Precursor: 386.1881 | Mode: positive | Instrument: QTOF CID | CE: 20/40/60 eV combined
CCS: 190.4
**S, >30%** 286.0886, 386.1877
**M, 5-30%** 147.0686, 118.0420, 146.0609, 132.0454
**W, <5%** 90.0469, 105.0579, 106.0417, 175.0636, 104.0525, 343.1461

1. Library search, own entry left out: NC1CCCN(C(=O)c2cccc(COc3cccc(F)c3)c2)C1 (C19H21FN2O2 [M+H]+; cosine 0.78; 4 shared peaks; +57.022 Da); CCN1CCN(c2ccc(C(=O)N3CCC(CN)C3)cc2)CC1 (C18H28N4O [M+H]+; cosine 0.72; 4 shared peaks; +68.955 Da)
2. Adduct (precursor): [M+H]+
3. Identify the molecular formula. C21H24FN3O3
4. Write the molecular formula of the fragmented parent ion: C21H25FN3O3+
5. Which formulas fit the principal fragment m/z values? 286.0886 C16H13FNO3+
6. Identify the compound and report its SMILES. c1cc(OCC(=O)NCc2ccc(C(=O)N3CCN(C)CC3)cc2)ccc1F
